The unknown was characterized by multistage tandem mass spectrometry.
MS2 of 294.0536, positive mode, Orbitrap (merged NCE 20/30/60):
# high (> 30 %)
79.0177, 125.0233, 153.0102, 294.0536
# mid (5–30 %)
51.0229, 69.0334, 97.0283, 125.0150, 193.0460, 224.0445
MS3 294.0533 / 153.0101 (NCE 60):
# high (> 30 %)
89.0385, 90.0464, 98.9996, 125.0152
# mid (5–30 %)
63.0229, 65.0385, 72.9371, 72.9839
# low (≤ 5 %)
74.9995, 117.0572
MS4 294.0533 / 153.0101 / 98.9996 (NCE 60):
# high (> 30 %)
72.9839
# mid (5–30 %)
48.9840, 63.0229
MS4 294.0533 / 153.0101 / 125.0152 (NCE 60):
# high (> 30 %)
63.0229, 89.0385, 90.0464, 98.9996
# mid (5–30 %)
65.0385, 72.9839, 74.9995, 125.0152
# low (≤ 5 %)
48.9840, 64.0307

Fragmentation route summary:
C14H13ClNO4+, minus C6H7NO3 gives C8H6ClO+, minus C3H2O gives C5H4Cl+
C14H13ClNO4+, minus C6H7NO3 gives C8H6ClO+, minus CO gives C7H6Cl+
Q: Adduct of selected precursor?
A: [M+H]+
Q: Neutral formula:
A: C14H12ClNO4
Q: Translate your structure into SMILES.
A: o1c(CNC(=O)c2ccc(Cl)cc2C)ccc1C(=O)O
Q: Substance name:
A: 5-{[(4-chloro-2-methylphenyl)formamido]methyl}furan-2-carboxylic acid
